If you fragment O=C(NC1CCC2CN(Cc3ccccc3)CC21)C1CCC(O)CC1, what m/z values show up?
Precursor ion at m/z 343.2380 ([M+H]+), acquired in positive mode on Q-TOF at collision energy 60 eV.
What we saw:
**intense (above 30% of base peak)** 91.055 [C7H7+]
**moderate (5-30%)** 79.055 [C6H7+] 81.071 [C6H9+]
**faint (below 5%)** 108.082 [C7H10N+]
